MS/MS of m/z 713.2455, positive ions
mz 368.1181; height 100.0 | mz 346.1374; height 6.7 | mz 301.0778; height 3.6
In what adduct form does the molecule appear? [2M+Na]+. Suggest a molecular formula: C18H17F2N3O2. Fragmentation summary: 368.1181 C18H17F2N3NaO2+. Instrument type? Bruker timsTOF Pro 2. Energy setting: 20/40/60 eV combined. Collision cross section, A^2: 254.7.
